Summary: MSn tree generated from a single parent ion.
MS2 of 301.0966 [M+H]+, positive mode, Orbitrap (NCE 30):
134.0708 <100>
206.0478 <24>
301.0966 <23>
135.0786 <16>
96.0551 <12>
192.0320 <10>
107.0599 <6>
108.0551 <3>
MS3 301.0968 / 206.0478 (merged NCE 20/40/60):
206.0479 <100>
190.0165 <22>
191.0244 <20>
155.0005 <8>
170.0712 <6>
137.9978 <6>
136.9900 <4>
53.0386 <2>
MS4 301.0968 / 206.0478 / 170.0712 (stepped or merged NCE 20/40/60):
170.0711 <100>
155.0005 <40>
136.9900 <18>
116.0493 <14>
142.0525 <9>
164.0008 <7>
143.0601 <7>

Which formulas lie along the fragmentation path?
C14H14ClN6+, minus C4H5N3 gives C10H9ClN3+, minus ClH gives C10H8N3+
Formula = C14H13ClN6
Smiles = CN(c1ncc(C#N)cc1Cl)C1CN(c2cnccn2)C1
